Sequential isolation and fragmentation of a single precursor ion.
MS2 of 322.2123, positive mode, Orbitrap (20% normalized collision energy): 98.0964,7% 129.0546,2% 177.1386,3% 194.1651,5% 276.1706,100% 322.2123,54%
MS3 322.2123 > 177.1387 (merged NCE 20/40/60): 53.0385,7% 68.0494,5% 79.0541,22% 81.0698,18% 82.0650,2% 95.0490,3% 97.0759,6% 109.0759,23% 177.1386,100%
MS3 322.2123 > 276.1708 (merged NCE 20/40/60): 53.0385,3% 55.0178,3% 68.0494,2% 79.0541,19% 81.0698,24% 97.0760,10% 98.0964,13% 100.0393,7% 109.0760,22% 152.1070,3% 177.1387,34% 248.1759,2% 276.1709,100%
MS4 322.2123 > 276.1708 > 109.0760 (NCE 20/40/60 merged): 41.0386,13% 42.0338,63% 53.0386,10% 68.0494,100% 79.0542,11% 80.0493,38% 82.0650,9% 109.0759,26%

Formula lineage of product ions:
C17H28N3O3+ -(C6H11NO3)-> C11H17N2+
C17H28N3O3+ -(C2H6O)-> C15H22N3O2+ -(C9H13NO2)-> C6H9N2+
Fragmented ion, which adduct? [M+H]+. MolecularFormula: C17H27N3O3. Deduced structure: CCOC(=O)CCC(=O)N1CCC(Cn2nc(C)cc2C)CC1.
